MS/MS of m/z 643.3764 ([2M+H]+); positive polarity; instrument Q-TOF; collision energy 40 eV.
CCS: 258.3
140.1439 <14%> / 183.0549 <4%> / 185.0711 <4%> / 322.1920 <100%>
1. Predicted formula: C20H23N3O
2. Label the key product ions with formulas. 322.1920 C20H24N3O+; 185.0711 C11H9N2O+; 140.1439 C9H18N+
3. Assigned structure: C1CCC2(CC1)CCN(C(=O)c1ccccc1-c1cncnc1)C2
